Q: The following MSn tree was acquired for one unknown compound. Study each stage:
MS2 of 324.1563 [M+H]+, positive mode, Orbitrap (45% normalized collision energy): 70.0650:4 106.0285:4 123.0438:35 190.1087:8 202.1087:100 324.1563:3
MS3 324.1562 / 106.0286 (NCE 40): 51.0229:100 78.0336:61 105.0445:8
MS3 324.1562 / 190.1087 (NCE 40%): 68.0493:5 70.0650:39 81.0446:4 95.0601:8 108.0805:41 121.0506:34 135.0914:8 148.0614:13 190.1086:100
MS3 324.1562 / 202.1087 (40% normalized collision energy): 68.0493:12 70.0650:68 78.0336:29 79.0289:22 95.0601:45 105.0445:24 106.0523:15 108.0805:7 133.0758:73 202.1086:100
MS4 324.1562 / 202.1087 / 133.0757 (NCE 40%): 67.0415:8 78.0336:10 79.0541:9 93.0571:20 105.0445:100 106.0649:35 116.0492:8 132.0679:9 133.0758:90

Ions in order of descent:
C16H18N7O+, minus C10H14N6 gives C6H4NO+
C16H18N7O+, minus C7H6N2O gives C9H12N5+
C16H18N7O+, minus C6H6N2O gives C10H12N5+
Formula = C16H17N7O
Smiles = O=C(NCc1nnc2ccc(N3CCCC3)nn12)c1ccncc1
